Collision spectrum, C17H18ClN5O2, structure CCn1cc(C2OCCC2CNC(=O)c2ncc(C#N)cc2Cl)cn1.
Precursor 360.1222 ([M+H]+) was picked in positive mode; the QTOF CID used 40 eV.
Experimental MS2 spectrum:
#Ion m/z,Abundance,Ion
179.1183,100,C10H15N2O+
167.1186,37,C9H15N2O+
164.9855,32,C7H2ClN2O+
161.1083,24,
151.0870,23,C8H11N2O+
149.1079,23,C9H13N2+
136.9907,22,C6H2ClN2+
109.0768,21,C6H9N2+
133.0769,19,C8H9N2+
83.0497,16,C5H7O+
151.1232,15,C9H15N2+
137.1076,13,C8H13N2+
